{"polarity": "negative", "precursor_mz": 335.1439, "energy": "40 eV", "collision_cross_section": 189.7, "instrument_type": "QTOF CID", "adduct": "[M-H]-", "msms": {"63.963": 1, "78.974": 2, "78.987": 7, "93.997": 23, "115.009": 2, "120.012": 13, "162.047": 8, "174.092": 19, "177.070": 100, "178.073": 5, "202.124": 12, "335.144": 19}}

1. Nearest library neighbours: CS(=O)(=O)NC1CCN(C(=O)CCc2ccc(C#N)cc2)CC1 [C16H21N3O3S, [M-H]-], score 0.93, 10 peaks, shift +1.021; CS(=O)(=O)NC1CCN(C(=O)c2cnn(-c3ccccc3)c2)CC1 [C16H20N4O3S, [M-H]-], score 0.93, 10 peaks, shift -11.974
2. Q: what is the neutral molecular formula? C17H24N2O3S
3. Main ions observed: 177.070 C6H13N2O2S-; 174.092 C11H12NO-; 93.997 CH4NO2S-
4. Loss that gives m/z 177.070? C11H10O
5. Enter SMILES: CS(=O)(=O)NC1CCN(C(=O)C2CCc3ccccc3C2)CC1
